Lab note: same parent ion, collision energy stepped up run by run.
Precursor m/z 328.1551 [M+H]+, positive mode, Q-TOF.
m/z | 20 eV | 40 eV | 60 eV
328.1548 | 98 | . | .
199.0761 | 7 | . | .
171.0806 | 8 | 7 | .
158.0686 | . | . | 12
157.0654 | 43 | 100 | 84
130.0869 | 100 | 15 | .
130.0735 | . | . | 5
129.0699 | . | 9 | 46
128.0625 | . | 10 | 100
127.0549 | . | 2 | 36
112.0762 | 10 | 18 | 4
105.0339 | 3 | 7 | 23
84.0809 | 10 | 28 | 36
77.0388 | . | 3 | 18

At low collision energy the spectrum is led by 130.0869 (C6H12NO2+); at high energy, 128.0625 (C10H8+) takes over.
1. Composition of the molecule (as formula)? C19H21NO4
2. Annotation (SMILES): CC1(C(=O)O)CCN(C(=O)CCc2ccc(-c3ccccc3)o2)C1
